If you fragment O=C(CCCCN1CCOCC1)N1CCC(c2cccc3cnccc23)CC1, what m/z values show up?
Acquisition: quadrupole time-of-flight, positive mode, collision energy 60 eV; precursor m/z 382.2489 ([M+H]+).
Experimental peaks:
84.0809 3
126.0920 18
130.0658 6
141.0700 8
142.0660 100
154.0660 19
154.0797 4
156.0819 10
167.0736 28
168.0817 34
169.0964 24
170.0975 25
180.0815 31
181.0892 42
194.0971 20
196.1129 49
211.0877 15
213.1401 6
239.1183 14
295.1810 19
